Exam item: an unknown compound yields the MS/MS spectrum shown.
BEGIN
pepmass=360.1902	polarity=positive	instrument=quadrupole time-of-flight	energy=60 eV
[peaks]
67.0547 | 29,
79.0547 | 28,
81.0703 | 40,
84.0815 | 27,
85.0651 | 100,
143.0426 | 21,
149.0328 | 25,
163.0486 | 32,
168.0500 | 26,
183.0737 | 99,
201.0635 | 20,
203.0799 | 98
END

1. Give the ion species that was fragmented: [M+H]+
2. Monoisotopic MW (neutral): 359.1821
3. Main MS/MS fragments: 203.0799 C9H10F3N2+; 85.0651 C5H9O+; 81.0703 C6H9+
4. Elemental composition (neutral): C17H24F3N3O2
5. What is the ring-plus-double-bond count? 6
6. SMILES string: C(=O)(CC1CCCCO1)N(C)CC1CCc2nc(C(F)(F)F)cn2C1
